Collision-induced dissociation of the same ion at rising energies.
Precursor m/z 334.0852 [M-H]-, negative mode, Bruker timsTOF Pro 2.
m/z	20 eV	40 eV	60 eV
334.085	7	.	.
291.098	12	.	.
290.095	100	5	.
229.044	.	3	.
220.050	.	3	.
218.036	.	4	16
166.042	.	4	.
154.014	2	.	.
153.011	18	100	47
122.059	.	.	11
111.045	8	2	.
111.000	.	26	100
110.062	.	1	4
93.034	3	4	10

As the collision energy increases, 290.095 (C16H17ClNO2-) gives way to 111.000 (C6H4Cl-) as the dominant ion.
{"fragments": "290.095 C16H17ClNO2-; 153.011 C8H6ClO-; 122.059 C7H8NO-; 111.000 C6H4Cl-; 93.034 C6H5O-", "formula": "C17H18ClNO4", "smiles": "CC(c1ccc(C(=O)O)o1)N1CCOC(c2ccc(Cl)cc2)C1"}
